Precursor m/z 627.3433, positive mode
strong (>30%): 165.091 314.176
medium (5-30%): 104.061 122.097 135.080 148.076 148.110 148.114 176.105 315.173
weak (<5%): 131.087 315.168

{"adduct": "[2M+H]+", "formula": "C19H23NO3", "fragments": "314.176 C19H24NO3+, 165.091 C10H13O2+, 148.114 C10H14N+, 148.076 C9H10NO+, 135.080 C9H11O+, 122.097 C8H12N+, 104.061 C8H8+", "groups": "amide; methoxy; benzene ring", "smiles": "COc1cc(C)ccc1OC(C)C(=O)NCCc1ccccc1", "instrument": "Bruker timsTOF Pro 2", "collision_energy": "20/40/60 eV combined", "ccs": "250.4"}
